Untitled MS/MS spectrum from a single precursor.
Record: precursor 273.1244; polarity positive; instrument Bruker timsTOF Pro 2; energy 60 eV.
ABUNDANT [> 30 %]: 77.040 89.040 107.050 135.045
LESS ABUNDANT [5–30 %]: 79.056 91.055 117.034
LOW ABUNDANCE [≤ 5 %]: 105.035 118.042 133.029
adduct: [M+H]+
neutral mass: 272.1161
precursor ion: C15H17N2O3+
fragments: 135.045 C8H7O2+, 107.050 C7H7O+, 77.040 C6H5+
diagnostic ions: 91.055 = benzyl/tropylium, 77.040 = phenyl
formula: C15H16N2O3
rdbe: 9
groups: carboxylic acid, benzene ring, pyrimidine
smiles: CCc1ncn(Cc2cccc(C(=O)O)c2)c(=O)c1C
name: 3-[(4-ethyl-5-methyl-6-oxo-1,6-dihydropyrimidin-1-yl)methyl]benzoic acid
